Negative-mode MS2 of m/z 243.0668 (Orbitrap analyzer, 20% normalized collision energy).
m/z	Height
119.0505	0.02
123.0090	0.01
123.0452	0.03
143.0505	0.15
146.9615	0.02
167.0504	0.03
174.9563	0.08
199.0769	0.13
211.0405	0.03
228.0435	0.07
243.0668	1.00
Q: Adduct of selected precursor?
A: [M-H]-
Q: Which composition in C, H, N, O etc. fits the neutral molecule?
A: C14H12O4
Q: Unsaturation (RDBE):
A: 9
Q: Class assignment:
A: Kavalactones
Q: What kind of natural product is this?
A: Shikimates and Phenylpropanoids / Styrylpyrones
Q: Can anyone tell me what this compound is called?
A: 6-[2-(4-Hydroxyphenyl)ethenyl]-4-methoxypyran-2-one
Q: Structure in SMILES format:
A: COc1cc(C=Cc2ccc(O)cc2)oc(=O)c1
Q: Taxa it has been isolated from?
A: Alpinia roxburghii, Alpinia blepharocalyx
